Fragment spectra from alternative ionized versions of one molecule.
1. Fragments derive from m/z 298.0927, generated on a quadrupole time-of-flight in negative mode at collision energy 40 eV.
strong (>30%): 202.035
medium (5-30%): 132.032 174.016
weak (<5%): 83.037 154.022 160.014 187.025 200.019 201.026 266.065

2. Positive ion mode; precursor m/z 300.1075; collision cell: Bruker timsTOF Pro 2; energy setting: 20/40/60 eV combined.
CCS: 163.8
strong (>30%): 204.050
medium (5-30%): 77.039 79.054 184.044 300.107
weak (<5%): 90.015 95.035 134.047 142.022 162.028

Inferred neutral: 299.1000 from 298.0927 as [M-H]-; 299.1002 from 300.1075 as [M+H]+
Q: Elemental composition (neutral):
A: C12H12F3N5O
Q: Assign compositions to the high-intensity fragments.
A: from the [M+H]+ precursor, 204.050 C6H5F3N5+; 79.054 C6H7+; 77.039 C6H5+
Q: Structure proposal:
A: c1nc2nc(C(F)(F)F)cc(NC3C=CC(CO)C3)n2n1
